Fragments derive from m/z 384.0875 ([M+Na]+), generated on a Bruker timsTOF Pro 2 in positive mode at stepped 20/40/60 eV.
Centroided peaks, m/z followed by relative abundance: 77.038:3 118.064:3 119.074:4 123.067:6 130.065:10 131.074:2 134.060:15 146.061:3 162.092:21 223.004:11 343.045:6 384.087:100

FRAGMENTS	223.004 C8H8NaO4S+, 162.092 C10H12NO+, 134.060 C8H8NO+
FORMULA	C18H19NO5S
GROUPS	ester, methoxy, aniline nitrogen, sulfonamide, benzene ring
SMILES	C=CCN(c1ccc(OC)cc1)S(=O)(=O)c1cccc(C(=O)OC)c1
